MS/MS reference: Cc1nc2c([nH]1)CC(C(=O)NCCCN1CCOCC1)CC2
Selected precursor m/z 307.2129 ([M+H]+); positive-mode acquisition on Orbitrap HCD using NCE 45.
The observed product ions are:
94.065 27
109.076 42
112.076 362
122.060 44
128.107 66
135.092 469
162.103 24
163.087 102
192.113 503
220.145 999
307.214 68
